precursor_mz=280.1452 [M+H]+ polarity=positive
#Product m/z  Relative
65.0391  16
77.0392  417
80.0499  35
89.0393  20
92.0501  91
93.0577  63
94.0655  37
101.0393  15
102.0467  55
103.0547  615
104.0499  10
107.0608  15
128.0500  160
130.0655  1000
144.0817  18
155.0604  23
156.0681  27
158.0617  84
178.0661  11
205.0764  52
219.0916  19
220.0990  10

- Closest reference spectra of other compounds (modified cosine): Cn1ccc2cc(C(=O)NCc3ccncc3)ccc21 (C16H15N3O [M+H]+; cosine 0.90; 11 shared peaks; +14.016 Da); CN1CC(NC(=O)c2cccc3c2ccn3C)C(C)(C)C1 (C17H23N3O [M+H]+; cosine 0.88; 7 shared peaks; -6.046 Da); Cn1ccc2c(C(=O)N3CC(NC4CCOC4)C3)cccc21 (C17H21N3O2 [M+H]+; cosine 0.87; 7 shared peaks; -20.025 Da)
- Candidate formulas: C14H18FN3O2 (-1.4 ppm), C9H19ClFN7 (+1.7 ppm), C17H17N3O (+2.7 ppm), C14H21N3OS (-9.3 ppm); 15 CHNOPSFCl formulas within 10 ppm
- Molecular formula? C17H17N3O
- What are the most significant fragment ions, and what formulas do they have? 158.0617 C10H8NO+; 130.0655 C9H8N+; 128.0500 C9H6N+; 94.0655 C6H8N+; 93.0577 C6H7N+; 92.0501 C6H6N+; 80.0499 C5H6N+; 77.0392 C6H5+
- What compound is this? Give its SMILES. CN(Cc1cccnc1)C(=O)c1cccc2c1ccn2C
- Instrument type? Bruker timsTOF Pro 2
- CE: 60 eV
- CCS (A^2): 172.5
